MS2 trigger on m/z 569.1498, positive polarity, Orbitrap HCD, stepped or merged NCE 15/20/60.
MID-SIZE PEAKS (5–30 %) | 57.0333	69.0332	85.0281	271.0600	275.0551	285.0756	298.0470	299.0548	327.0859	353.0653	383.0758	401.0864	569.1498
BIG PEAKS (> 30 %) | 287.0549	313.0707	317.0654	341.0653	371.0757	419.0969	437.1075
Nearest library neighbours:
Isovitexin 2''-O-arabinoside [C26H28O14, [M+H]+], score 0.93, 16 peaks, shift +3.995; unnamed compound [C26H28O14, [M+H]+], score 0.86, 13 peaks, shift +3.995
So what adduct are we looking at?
[M+H]+
Molecular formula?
C25H28O15
Formula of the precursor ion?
C25H29O15+
Assign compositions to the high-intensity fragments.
437.1075 C20H21O11+, 419.0969 C20H19O10+, 341.0653 C18H13O7+, 317.0654 C16H13O7+, 287.0549 C15H11O6+
How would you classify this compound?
Organoheterocyclic compounds > Benzopyrans
NP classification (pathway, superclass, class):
Shikimates and Phenylpropanoids / Xanthones / Plant xanthones
Q: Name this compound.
Polygalaxanthone XI
Annotation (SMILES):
COc1cc2c(=O)c3c(O)c(C4OC(CO)C(O)C(O)C4OC4OCC(O)(CO)C4O)c(O)cc3oc2cc1O
Source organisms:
Polygala tenuifolia
